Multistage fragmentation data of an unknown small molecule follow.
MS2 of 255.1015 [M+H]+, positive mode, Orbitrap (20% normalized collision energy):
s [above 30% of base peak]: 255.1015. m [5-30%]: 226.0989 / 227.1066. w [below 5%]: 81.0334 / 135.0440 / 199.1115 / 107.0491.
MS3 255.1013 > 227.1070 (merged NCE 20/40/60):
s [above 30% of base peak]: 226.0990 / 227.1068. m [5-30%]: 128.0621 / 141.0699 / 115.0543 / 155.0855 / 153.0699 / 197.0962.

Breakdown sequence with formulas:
C16H15O3+ -(CO)-> C15H15O2+
Which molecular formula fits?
C16H14O3
Report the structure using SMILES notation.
c1ccc(C=C2CCCC(=Cc3ccco3)C2=O)o1
